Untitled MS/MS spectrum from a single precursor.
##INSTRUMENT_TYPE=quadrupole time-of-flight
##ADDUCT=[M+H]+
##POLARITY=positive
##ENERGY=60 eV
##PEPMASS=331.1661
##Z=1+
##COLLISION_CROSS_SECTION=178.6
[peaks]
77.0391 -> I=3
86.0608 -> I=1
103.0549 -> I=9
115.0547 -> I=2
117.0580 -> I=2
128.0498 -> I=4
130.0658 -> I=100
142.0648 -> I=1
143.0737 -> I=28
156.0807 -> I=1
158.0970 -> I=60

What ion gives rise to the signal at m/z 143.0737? C10H9N+. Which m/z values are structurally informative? 130.0658 = indolylmethyl (quinolinium); 77.0391 = phenyl. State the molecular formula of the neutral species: C18H22N2O4. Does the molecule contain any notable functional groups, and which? carboxylic acid; amide; benzene ring; indole; morpholine. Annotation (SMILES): CCn1cc(CC(=O)N2CCOC(CC(=O)O)C2)c2ccccc21.
